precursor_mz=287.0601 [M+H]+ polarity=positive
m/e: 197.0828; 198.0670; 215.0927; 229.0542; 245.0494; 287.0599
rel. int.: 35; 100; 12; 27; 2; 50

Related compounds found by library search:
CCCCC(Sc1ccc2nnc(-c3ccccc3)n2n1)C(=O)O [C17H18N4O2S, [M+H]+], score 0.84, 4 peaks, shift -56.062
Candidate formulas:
C13H7F5N2 (-0.4 ppm), C13H10N4O2S (+1.3 ppm), C8H14O11 (-2.8 ppm), C14H11N2O3P (+7.3 ppm), C20H11Cl (-7.4 ppm); 49 CHNOPSFCl formulas within 10 ppm
Which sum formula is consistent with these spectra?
C13H10N4O2S
Substructures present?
carboxylic acid, thioether, benzene ring
Candidate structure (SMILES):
O=C(O)CSc1ccc2nnc(-c3ccccc3)n2n1
Which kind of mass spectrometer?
Bruker timsTOF Pro 2
Collision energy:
20 eV
CCS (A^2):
159.1
